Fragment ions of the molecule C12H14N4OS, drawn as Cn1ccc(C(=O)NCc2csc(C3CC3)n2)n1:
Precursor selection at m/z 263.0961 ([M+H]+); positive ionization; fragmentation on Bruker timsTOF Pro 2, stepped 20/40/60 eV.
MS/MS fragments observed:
[263.0963,0.16] [C12H15N4OS+] | [246.0701,0.07] [C12H12N3OS+] | [138.0377,1.00] [C7H8NS+] | [109.0400,0.19] [C5H5N2O+] | [70.9955,0.14]
CCS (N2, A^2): 159.1
